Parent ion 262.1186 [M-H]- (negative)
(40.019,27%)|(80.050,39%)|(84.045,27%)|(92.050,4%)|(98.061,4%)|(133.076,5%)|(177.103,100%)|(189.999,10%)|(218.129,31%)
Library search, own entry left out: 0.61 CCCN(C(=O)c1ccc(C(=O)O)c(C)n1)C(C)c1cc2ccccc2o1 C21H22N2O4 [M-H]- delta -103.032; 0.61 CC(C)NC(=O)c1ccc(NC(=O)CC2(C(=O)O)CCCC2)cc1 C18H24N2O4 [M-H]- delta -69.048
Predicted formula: C13H17N3O3
Interpreted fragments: 218.129 C12H16N3O-, 84.045 C4H6NO-, 80.050 C5H6N-
How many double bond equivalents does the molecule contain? 7
Identify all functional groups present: carboxylic acid; amide; piperidine; pyrazole
Any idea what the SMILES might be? O=C(O)c1cc(C2CCN(C(=O)C3CC3)CC2)[nH]n1
Instrument: Orbitrap ID-X
Which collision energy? 30% (normalized)
